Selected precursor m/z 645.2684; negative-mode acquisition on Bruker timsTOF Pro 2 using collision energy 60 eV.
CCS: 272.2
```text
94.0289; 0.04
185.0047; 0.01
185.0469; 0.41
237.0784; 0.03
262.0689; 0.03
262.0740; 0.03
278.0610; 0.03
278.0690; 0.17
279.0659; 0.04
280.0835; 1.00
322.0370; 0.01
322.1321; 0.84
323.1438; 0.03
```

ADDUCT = [2M-H]-
FORMULA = C17H17N5O2
RDBE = 12
GROUPS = amide; benzene ring; pyridine
SMILES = CC(C)Oc1ccc(C(=O)Nc2cccc(-c3nnc[nH]3)c2)cn1
